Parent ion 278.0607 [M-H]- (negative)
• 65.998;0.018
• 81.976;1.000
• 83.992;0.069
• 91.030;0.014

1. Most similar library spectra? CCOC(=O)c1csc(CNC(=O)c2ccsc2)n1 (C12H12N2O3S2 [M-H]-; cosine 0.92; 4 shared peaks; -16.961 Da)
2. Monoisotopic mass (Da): 279.0678
3. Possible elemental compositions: C10H7F2N7O (-0.1 ppm), C12H13N3O3S (+0.8 ppm), C6H16Cl2FN5O2 (+5.3 ppm); 41 CHNOPSFCl formulas within 10 ppm
4. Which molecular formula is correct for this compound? C12H13N3O3S
5. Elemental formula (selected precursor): C12H12N3O3S-
6. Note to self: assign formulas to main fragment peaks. 83.992 C3H2NS-; 81.976 C3NS-
7. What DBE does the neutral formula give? 8
8. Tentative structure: N(Cc1nc(C(=O)OCC)cs1)C(=O)c1ccc[nH]1
9. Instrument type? Bruker timsTOF Pro 2
10. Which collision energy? 60 eV
11. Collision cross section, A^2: 170.3
